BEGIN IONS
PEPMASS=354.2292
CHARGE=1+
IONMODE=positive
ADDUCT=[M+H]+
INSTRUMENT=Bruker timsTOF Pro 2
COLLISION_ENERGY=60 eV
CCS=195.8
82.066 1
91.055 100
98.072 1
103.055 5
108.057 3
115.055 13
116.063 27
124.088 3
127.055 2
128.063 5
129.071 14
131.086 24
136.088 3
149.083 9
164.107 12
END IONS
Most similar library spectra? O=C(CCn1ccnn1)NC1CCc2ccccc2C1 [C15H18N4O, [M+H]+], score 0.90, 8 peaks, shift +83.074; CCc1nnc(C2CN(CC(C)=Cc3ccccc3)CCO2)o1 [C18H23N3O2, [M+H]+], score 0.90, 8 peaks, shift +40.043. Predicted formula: C20H27N5O. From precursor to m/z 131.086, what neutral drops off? C10H17N5O. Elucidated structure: Cc1cc(N2CCN(CC(=O)NC(c3ccccc3)C3CC3)CC2)n[nH]1. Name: N-[cyclopropyl(phenyl)methyl]-2-[4-(5-methyl-1H-pyrazol-3-yl)piperazin-1-yl]acetamide.
